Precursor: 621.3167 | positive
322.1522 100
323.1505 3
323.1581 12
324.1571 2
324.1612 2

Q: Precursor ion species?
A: [2M+Na]+
Q: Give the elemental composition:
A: C17H21N3O2
Q: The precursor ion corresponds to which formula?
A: C34H42N6NaO4+
Q: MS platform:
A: Bruker timsTOF Pro 2
Q: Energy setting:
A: 40 eV
Q: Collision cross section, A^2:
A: 237.3
